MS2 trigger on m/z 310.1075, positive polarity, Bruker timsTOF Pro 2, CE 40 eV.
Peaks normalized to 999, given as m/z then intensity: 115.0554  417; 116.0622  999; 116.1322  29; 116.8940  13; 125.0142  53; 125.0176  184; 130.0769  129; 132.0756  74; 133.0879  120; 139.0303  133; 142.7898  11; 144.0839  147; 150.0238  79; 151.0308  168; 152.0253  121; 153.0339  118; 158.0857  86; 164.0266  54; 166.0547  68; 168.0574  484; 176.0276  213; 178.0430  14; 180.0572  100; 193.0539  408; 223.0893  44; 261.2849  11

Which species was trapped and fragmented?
[M+H]+
What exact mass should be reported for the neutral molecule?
309.0993
What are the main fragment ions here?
176.0276 C10H7ClN+; 168.0574 C9H11ClN+; 166.0547 C10H11Cl+; 151.0308 C9H8Cl+; 150.0238 C9H7Cl+; 125.0176 C7H6Cl+; 116.0622 C9H8+; 115.0554 C9H7+
Precursor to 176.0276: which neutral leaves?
C3H10N4O2
What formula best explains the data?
C13H16ClN5O2
Hydrogen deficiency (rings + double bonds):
8
Structure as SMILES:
c1cc(C(OC)C(C)NC(=O)Cn2cnnn2)ccc1Cl
Proposed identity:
N-[1-(4-chlorophenyl)-1-methoxypropan-2-yl]-2-(1H-1,2,3,4-tetrazol-1-yl)acetamide
